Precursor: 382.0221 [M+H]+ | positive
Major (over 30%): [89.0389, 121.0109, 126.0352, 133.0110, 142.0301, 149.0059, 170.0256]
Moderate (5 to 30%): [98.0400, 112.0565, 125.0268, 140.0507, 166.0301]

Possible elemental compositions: C16H12FNO5S2 (+1.9 ppm), C15H15Cl2F2NO2S (-5.3 ppm), C10H8F5NO9 (+7.6 ppm), C14H14Cl2FNO6 (-8.9 ppm); 171 CHNOPSFCl formulas within 10 ppm
Which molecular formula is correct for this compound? C16H12FNO5S2
What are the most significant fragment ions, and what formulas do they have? 170.0256 C7H5FNO3+; 166.0301 C8H5FNO2+; 142.0301 C6H5FNO2+; 140.0507 C7H7FNO+; 133.0110 C8H5S+; 126.0352 C6H5FNO+; 112.0565 C6H7FN+
What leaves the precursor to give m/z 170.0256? C9H8O2S2
Structure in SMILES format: c1c(OC)c(NS(=O)(=O)c2csc3ccccc23)cc(F)c1C(=O)O
What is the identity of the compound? 4-(1-benzothiophene-3-sulfonamido)-2-fluoro-5-methoxybenzoic acid
MS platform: Bruker timsTOF Pro 2
Which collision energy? 60 eV
CCS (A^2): 184.9
